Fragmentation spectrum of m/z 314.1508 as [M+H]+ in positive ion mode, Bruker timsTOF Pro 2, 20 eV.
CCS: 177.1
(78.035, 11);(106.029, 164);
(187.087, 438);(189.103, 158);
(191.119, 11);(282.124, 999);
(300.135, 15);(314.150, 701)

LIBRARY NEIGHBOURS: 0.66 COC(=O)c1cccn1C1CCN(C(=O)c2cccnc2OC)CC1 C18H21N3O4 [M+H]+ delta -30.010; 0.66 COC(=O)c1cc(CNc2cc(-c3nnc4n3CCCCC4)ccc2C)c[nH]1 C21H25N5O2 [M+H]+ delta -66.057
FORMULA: C17H19N3O3
SMILES: COC(=O)c1cccn1C1CCN(C(=O)c2cccnc2)CC1
